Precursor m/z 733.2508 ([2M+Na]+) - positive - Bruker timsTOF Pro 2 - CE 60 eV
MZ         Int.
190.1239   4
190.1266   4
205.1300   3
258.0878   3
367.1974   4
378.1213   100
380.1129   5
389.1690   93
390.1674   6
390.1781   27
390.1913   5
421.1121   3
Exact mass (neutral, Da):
355.1314
Determine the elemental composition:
C14H21N5O4S
What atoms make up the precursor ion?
C28H42N10NaO8S2+
Give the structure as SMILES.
C1(O)CC(c2nc(CC)no2)N(S(=O)(=O)c2cnn(C(C)C)c2)C1
What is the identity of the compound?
(3S,5R)-5-(3-ethyl-1,2,4-oxadiazol-5-yl)-1-{[1-(propan-2-yl)-1H-pyrazol-4-yl]sulfonyl}pyrrolidin-3-ol
